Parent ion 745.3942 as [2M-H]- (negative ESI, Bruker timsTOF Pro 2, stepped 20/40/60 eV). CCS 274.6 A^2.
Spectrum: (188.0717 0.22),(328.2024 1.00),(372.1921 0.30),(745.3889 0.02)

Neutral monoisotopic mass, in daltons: 373.2002
Formula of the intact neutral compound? C20H27N3O4
Top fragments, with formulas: 372.1921 C20H26N3O4-, 328.2024 C19H26N3O2-, 188.0717 C11H10NO2-
Write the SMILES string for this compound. CCN1CCCC1CN1CC(C(=O)NC(C(=O)O)c2ccccc2)CC1=O
Exam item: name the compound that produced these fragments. (2R)-2-({1-[(1-ethylpyrrolidin-2-yl)methyl]-5-oxopyrrolidin-3-yl}formamido)-2-phenylacetic acid
